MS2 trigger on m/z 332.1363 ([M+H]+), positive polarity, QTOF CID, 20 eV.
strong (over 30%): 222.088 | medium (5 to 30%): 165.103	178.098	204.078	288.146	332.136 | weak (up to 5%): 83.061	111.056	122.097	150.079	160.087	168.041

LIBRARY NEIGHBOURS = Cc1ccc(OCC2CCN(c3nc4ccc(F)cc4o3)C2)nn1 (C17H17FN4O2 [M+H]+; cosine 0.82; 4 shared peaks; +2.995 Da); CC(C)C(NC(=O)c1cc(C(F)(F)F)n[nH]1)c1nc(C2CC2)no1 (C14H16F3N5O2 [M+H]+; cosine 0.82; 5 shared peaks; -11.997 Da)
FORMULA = C15H17N5O4
PRECURSOR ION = C15H18N5O4+
FRAGMENTS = 288.146 C14H18N5O2+, 222.088 C10H12N3O3+, 204.078 C10H10N3O2+, 178.098 C9H12N3O+, 165.103 C9H13N2O+
SMILES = CC(C)C(NC(=O)c1cnc(C(=O)O)cn1)c1nc(C2CC2)no1
